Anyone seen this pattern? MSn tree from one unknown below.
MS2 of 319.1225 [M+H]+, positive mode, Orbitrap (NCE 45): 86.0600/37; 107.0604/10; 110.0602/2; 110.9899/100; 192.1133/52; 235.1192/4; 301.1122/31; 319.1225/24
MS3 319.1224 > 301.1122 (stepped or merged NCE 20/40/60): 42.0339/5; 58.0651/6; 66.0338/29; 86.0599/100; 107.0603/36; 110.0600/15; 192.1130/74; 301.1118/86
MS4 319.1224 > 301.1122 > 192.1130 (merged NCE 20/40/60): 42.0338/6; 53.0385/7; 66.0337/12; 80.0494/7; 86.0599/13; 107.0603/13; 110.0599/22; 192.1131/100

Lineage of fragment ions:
C15H19N4O2S+ -(H2O)-> C15H17N4OS+ -(C5H3NS)-> C10H14N3O+
{"formula": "C15H18N4O2S", "smiles": "Cc1cc(N2CCOCC2)nc(CNC(=O)c2cccs2)n1"}
